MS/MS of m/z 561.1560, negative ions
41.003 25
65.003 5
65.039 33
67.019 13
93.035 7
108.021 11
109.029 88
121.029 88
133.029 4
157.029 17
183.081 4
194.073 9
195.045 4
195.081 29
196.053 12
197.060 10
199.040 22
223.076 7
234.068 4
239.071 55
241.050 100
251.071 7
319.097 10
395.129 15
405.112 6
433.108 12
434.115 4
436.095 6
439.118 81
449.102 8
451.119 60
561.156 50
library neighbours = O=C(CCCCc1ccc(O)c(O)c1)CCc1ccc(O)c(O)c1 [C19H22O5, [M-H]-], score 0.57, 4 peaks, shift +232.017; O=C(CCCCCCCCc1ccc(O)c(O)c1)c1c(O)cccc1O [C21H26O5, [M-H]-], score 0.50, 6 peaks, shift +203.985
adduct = [M-H]-
candidate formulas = C34H26O8 (+0.9 ppm), C28H24F6N4S (+1.2 ppm), C20H20F6N10O3 (+1.6 ppm), C18H32ClF5N4O6S (-3.3 ppm), C20H36F5O6PS2 (+3.9 ppm); 351 CHNOPSFCl formulas within 5 ppm
formula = C34H26O8
fragments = 451.119 C28H19O6-, 439.118 C27H19O6-, 241.050 C14H9O4-, 239.071 C15H11O3-, 195.081 C14H11O-, 121.029 C7H5O2-, 109.029 C6H5O2-, 65.039 C5H5-
rdbe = 22
np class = Shikimates and Phenylpropanoids / Isoflavonoids / 2-arylbenzofurans
groups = phenol; benzene ring; furan
smiles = CC1=CC2c3c(O)cc(-c4cc5ccc(O)cc5o4)cc3OC3(c4ccc(O)cc4O)Oc4cc(O)ccc4C(C1)C23
name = Albanol A
main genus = Morus
instrument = Orbitrap ID-X, MSn scans merged into one pseudo-MS2
collision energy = NCE 20/40/45/60 merged
